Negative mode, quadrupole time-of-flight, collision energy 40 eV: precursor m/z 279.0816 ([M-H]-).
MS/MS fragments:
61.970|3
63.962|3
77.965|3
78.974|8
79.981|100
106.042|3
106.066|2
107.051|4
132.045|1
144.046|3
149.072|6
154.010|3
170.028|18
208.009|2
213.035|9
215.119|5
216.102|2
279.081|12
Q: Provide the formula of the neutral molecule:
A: C13H16N2O3S
Q: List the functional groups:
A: amide, sulfonamide, benzene ring
Q: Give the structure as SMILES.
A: Cc1ccc(S(N)(=O)=O)c(C(=O)NC2CC=CC2)c1
